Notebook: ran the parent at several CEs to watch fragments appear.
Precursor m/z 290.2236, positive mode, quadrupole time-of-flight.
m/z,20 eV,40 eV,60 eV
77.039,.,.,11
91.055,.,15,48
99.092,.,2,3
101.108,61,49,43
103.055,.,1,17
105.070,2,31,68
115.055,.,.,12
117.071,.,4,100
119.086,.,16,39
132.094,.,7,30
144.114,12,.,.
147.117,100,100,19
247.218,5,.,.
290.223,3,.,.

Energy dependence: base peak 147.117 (C11H15+) at low CE -> 117.071 (C9H9+) at high CE.
- Adduct: [M+H]+
- Molecular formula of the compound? C17H27N3O
- Structural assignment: CC(C)c1ccc(C(C)N2CCCN(C(N)=O)CC2)cc1
- Which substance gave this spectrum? 4-{1-[4-(propan-2-yl)phenyl]ethyl}-1,4-diazepane-1-carboxamide
